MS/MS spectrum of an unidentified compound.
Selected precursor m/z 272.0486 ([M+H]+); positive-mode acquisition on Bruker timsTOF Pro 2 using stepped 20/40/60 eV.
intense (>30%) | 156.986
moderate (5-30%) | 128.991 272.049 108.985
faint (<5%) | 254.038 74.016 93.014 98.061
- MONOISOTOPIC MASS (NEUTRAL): 271.0411
- Which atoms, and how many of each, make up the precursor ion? C12H12ClFNO3+
- Assign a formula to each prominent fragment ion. 254.038 C12H10ClFNO2+; 156.986 C7H3ClFO+; 128.991 C6H3ClF+
- What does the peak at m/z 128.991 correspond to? C6H3ClF+
- Which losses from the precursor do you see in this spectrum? H2O (water) to 254.038
- Formula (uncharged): C12H11ClFNO3
- Unsaturation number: 7
- Groups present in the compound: carboxylic acid; amide; benzene ring; pyrrolidine; aryl fluoride; aryl chloride
- Output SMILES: O=C(O)C1CCN(C(=O)c2ccc(Cl)cc2F)C1
- Structure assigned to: 1-(4-chloro-2-fluorobenzoyl)pyrrolidine-3-carboxylic acid
